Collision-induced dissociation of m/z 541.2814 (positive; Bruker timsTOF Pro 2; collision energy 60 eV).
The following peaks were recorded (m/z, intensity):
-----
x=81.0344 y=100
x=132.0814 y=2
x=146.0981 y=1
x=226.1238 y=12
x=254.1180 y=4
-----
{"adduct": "[2M+H]+", "formula": "C16H18N2O2", "smiles": "CC1c2ccccc2CCN1C(=O)c1ccc(CN)o1"}
